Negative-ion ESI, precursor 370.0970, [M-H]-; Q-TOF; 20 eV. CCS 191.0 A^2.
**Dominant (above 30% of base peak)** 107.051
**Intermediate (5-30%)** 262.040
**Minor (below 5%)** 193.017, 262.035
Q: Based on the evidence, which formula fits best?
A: C19H18ClN3O3
Q: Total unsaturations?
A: 12
Q: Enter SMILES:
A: c1c(Cl)ccc2ncn(CC(=O)NCCOc3cccc(C)c3)c(=O)c12
